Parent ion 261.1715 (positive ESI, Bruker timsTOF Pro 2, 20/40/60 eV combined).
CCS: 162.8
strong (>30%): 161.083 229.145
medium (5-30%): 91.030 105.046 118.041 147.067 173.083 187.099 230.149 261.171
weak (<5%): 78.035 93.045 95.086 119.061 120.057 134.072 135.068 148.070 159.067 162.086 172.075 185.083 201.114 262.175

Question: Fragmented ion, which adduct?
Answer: [M+H]+
Question: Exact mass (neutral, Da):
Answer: 260.1637
Question: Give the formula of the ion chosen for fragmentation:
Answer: C14H21N4O+
Question: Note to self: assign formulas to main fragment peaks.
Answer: 229.145 C13H17N4+, 187.099 C10H11N4+, 173.083 C9H9N4+, 161.083 C8H9N4+, 147.067 C7H7N4+, 118.041 C6H4N3+, 105.046 C6H5N2+, 91.030 C5H3N2+
Question: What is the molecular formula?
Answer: C14H20N4O
Question: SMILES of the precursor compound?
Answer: COCC1CCCN(c2nc(C)cc(C#N)n2)CC1
